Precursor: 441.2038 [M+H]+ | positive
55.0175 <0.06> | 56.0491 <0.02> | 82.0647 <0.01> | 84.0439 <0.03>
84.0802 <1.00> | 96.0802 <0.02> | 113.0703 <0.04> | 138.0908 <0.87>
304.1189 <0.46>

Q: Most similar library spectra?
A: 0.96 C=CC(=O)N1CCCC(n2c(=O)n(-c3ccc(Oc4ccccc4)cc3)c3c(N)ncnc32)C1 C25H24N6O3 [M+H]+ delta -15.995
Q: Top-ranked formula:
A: C25H24N6O2
Q: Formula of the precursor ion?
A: C25H25N6O2+
Q: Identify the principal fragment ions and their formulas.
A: 304.1189 C17H14N5O+; 138.0908 C8H12NO+; 84.0802 C5H10N+
Q: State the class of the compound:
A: Benzene and substituted derivatives / Diphenylethers
Q: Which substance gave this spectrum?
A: Ibrutinib
Q: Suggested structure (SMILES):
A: C=CC(=O)N1CCCC(n2nc(-c3ccc(Oc4ccccc4)cc3)c3c(N)ncnc32)C1
Q: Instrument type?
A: Orbitrap ID-X
Q: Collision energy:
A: NCE 45
